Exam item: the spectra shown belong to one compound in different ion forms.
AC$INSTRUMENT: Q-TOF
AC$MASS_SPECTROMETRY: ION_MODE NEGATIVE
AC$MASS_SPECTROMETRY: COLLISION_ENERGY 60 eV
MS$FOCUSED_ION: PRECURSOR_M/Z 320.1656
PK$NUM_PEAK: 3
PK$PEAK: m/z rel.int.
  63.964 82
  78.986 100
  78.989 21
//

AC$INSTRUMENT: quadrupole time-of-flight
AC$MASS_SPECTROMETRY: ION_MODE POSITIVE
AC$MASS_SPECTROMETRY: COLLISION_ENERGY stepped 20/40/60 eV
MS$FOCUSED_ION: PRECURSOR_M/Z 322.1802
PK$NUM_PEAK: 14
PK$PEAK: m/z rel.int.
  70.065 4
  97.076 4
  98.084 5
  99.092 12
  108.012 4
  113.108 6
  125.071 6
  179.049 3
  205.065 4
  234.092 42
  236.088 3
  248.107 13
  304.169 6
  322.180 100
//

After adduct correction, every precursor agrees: 321.1729 from 320.1656 as [M-H]-; 321.1729 from 322.1802 as [M+H]+.
Molecular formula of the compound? C13H27N3O4S
Major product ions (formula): from the [M-H]- precursor, 78.986 CH3O2S-, 63.964 O2S-
Elucidated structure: O=C(CNS(C)(=O)=O)N1CCN(CC(O)C(C)(C)C)CC1
Q: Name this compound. N-{2-[4-(2-hydroxy-3,3-dimethylbutyl)piperazin-1-yl]-2-oxoethyl}methanesulfonamide
